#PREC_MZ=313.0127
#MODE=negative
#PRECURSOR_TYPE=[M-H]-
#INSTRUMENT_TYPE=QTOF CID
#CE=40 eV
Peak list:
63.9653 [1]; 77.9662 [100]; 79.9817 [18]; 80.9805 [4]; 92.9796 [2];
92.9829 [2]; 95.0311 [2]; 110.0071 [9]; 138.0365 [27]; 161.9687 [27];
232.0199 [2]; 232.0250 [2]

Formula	C12H11FN2O3S2
Smiles	NS(=O)(=O)c1ccc(CNC(=O)c2ccc(F)cc2)s1
